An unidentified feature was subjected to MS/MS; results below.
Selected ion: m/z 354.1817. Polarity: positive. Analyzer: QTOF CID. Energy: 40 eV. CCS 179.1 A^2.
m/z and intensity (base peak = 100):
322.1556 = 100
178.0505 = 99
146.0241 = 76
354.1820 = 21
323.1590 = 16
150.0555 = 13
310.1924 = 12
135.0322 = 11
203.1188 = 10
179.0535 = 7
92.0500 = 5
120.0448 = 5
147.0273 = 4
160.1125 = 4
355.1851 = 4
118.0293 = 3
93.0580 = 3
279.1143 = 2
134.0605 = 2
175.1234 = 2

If [M+H]+ is correct, the neutral compound is 354.1817 - 1.0073 = 353.1744 Da.
46 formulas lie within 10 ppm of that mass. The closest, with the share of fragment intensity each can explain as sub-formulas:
C13H23N9OS -0.6 ppm, 72%
C20H23N3O3 +1.4 ppm, 92%
C14H24N7O2P +4.3 ppm, 66%
Evidence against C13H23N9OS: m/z 310.1924 is matched only by C19H24N3O+ from C20H23N3O3.
Fragment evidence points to C20H23N3O3; deviation +1.4 ppm, 11 rings plus double bonds.
Formulas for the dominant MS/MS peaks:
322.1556 C19H20N3O2+, loss of methanol (CH4O)
310.1924 C19H24N3O+, loss of carbon dioxide (CO2)
203.1188 C12H15N2O+, loss of C8H9NO2
178.0505 C9H8NO3+, loss of C11H16N2
150.0555 C8H8NO2+, loss of C12H16N2O
146.0241 C8H4NO2+, loss of C12H20N2O
135.0322 C7H5NO2+, loss of C13H19N2O
120.0448 C7H6NO+, loss of C13H18N2O2
92.0500 C6H6N+, loss of C14H18N2O3
Portions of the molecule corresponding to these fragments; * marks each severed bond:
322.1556 *C(=O)Nc1cccc(C(=O)N2CCC(Cc3cccnc3)CC2)c1
203.1188 *C(=O)N1CCC(Cc2cccnc2)CC1
178.0505 *C(=O)c1cccc(NC(=O)OC)c1
150.0555 *c1cccc(NC(=O)OC)c1
The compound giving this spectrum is methyl N-(3-{4-[(pyridin-3-yl)methyl]piperidine-1-carbonyl}phenyl)carbamate, C20H23N3O3, SMILES COC(=O)Nc1cccc(C(=O)N2CCC(Cc3cccnc3)CC2)c1.
Positional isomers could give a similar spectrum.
